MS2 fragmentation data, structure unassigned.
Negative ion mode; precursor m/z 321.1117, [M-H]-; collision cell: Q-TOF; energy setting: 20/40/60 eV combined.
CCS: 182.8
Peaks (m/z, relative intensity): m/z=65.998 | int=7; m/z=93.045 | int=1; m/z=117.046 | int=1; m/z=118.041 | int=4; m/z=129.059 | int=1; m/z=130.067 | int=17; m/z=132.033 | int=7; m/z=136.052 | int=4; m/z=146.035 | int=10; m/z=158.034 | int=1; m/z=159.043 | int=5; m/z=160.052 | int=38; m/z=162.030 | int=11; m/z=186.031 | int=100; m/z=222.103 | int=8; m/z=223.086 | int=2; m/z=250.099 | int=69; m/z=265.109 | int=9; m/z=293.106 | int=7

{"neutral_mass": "322.1178", "fragments": "162.030 C7H4N3O2-; 146.035 C7H4N3O-; 136.052 C6H6N3O-; 118.041 C6H4N3-", "formula": "C16H14N6O2", "smiles": "Cc1cccc(-n2cc(C(=O)Nc3cnccc3C(N)=O)nn2)c1"}
